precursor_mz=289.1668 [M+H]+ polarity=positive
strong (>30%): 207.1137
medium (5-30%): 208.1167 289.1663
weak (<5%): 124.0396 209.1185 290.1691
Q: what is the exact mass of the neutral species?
288.1586
What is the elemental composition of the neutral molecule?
C15H20N4O2
Give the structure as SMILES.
Cc1cnn(CC2CCCN2C(=O)c2c(C)noc2C)c1
Instrument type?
Bruker timsTOF Pro 2
Energy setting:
20 eV
CCS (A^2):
168.5
